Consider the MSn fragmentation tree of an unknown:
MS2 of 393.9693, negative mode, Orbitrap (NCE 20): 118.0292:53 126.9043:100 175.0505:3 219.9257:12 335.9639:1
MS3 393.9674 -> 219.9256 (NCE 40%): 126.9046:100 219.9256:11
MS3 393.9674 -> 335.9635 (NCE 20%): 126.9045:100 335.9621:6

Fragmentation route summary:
C14H9IN3O3- -(C9H6N2O2)-> C5H3INO-
1. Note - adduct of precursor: [M-H]-
2. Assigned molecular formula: C14H10IN3O3
3. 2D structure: N#Cc1ccccc1OCC(=O)NN=Cc1ccc(I)o1
4. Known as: 2-(2-cyanophenoxy)-N'-[(5-iodo-2-furyl)methylene]acetohydrazide
